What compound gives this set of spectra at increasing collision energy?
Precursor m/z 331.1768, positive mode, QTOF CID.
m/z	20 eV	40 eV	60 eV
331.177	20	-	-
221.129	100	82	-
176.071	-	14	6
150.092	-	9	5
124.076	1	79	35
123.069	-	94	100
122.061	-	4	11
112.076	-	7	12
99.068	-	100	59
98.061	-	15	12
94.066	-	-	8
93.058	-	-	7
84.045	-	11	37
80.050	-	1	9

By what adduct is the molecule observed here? [M+H]+
Fragment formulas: 221.129 C12H17N2O2+; 176.071 C10H10NO2+; 124.076 C7H10NO+; 122.061 C7H8NO+; 112.076 C6H10NO+; 98.061 C5H8NO+; 84.045 C4H6NO+
Top-ranked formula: C17H22N4O3
Tentative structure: COc1ccnc(CN2CCOC(C)C2c2nc(C3CC3)no2)c1
Identified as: (2R,3S)-3-(3-cyclopropyl-1,2,4-oxadiazol-5-yl)-4-[(4-methoxypyridin-2-yl)methyl]-2-methylmorpholine
